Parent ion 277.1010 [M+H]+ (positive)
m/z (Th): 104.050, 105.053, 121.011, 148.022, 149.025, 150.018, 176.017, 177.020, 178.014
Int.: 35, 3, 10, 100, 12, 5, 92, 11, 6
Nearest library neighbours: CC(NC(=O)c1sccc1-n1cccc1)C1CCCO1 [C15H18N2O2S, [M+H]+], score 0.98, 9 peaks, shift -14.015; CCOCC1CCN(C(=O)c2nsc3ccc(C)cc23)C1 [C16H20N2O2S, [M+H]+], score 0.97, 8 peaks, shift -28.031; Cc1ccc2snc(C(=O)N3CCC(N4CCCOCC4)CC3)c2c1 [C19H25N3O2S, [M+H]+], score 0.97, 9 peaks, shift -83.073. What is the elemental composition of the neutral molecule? C14H16N2O2S. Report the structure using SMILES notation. O=C(NCC1CCCO1)c1sccc1-n1cccc1. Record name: N-[(oxolan-2-yl)methyl]-3-(1H-pyrrol-1-yl)thiophene-2-carboxamide. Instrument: Bruker timsTOF Pro 2. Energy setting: 40 eV. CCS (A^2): 158.8.
